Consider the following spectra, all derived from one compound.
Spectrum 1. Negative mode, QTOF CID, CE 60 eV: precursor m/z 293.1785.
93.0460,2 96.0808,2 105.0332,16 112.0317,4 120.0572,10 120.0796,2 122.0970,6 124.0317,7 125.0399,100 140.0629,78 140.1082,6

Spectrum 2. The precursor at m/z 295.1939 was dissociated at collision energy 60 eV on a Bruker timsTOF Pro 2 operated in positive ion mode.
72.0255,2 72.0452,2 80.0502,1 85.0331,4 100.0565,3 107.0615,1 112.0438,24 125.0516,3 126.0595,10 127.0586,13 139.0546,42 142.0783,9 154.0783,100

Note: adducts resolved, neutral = 294.1858 from 293.1785 as [M-H]-, 294.1866 from 295.1939 as [M+H]+.
Q: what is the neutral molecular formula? C15H23FN4O. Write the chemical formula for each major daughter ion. from the [M-H]- precursor, 140.1082 C8H14NO-; 140.0629 C6H7FN3-; 124.0317 C5H3FN3-; 122.0970 C8H12N-; 120.0572 C6H6N3-. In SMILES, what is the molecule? C(CNc1ncnc(CC)c1F)C(=O)NC1CCCCC1.
